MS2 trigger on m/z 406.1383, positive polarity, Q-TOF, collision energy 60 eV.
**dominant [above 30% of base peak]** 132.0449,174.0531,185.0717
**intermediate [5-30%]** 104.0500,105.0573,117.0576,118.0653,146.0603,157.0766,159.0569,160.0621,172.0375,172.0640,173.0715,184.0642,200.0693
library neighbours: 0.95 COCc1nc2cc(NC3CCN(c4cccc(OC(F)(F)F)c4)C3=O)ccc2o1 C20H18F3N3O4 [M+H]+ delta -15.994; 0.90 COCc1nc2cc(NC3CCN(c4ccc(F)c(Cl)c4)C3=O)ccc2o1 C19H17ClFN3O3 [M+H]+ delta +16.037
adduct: [M+H]+
formula: C20H18F3N3O3
fragments: 174.0531 C8H7F3N+, 172.0375 C8H5F3N+, 160.0621 C9H8N2O+, 132.0449 C8H6NO+, 104.0500 C7H6N+
smiles: COCc1nc2cc(NC3CCN(c4ccc(C(F)(F)F)cc4)C3=O)ccc2o1
